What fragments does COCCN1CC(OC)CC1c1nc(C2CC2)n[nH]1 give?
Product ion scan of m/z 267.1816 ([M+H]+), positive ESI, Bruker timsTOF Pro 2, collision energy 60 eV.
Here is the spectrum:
peak 126.0926 15 <C7H12NO+> / peak 110.0723 3 <C5H8N3+> / peak 94.0659 100 <C6H8N+> / peak 93.0579 15 <C6H7N+> / peak 78.0347 19 <C5H4N+> / peak 77.0390 3
